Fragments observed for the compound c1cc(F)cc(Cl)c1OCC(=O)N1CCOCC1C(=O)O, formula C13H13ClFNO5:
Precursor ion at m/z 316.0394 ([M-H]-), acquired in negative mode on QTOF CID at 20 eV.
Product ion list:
144.9863 100 C6H3ClFO-
202.9912 18
184.9812 10 C8H3ClFO2-
CCS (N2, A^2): 168.6
